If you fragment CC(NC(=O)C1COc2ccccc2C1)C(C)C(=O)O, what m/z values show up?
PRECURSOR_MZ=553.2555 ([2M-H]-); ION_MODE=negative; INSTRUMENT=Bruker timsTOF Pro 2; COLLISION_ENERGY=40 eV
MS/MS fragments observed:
|m/z (Th)|Abundance (%)|ion|
|---:|---:|---:|
|116.0715|18|C5H10NO2-|
|133.0653|4|C9H9O-|
|158.0606|4|C10H8NO-|
|176.0720|36|C10H10NO2-|
|276.1231|100|C15H18NO4-|
CCS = 230.0
